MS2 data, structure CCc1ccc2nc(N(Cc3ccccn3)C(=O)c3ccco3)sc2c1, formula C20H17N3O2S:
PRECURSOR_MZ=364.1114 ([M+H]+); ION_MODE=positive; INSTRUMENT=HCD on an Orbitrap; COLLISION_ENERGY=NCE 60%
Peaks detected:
92.0492,3 C6H6N+
95.0125,100 C5H3O2+
110.0598,8
164.0527,3 C9H10NS+
238.0561,6 C14H10N2S+
253.0795,5 C15H13N2S+
